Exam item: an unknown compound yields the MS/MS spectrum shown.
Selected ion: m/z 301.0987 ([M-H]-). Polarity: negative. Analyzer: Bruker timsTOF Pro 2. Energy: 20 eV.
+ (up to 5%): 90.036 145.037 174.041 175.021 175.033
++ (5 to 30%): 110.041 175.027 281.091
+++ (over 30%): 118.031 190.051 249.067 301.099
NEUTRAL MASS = 302.1067
PRECURSOR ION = C16H14FN2O3-
FORMULA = C16H15FN2O3
SMILES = COc1ccccc1C(=O)NCC(=O)Nc1ccccc1F
